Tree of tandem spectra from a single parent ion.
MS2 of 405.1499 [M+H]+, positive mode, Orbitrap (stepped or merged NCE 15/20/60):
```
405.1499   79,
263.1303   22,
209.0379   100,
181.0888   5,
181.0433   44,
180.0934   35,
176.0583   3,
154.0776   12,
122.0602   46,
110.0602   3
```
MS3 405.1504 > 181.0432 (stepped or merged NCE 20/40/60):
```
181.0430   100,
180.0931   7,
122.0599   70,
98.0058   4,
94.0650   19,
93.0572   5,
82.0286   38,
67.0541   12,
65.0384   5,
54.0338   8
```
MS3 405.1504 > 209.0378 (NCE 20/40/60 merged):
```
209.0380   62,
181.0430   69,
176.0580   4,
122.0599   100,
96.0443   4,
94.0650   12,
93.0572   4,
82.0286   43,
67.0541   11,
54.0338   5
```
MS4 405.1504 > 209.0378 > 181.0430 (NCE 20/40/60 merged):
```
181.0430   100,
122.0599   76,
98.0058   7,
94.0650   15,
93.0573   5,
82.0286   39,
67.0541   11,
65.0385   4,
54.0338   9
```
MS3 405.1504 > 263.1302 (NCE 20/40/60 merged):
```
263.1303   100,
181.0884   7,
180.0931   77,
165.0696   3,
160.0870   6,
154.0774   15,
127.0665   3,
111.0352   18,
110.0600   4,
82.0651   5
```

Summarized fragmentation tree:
C18H22FN6O2S+ -(C10H13FN4O)-> C8H9N2OS+
C18H22FN6O2S+ -(C9H13FN4)-> C9H9N2O2S+ -(CO)-> C8H9N2OS+
C18H22FN6O2S+ -(C5H6N2OS)-> C13H16FN4O+
- Which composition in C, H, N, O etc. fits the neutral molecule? C18H21FN6O2S
- Structure, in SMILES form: Fc1c(C)ncnc1N1CCN(C(=O)CC2CSc3ncc(C)c(=O)n32)CC1
